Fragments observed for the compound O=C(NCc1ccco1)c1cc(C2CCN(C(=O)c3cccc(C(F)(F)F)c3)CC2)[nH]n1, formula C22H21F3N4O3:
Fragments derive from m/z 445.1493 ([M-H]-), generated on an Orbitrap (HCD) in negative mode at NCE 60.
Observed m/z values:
Mz = np.array([41.9979, 65.0138, 80.0498, 120.0445, 121.0761, 145.0259, 146.0712, 174.0347, 188.0314, 194.0407, 221.0704, 241.0764])
I = np.array([999, 112, 315, 89, 709, 264, 103, 170, 313, 501, 111, 77])
